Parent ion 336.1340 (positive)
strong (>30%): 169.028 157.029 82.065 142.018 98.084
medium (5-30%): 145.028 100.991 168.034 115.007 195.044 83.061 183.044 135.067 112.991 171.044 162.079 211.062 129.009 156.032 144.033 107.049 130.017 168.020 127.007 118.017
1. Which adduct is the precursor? [M+H]+
2. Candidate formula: C14H18ClN7O
3. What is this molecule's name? 5-chloro-6-[3-(3-cyclopropyl-1,2,4-oxadiazol-5-yl)-4-methylpiperazin-1-yl]pyrimidin-4-amine
4. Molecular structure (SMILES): CN1CCN(c2ncnc(N)c2Cl)CC1c1nc(C2CC2)no1
5. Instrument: Bruker timsTOF Pro 2
6. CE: 60 eV
7. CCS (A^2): 173.5
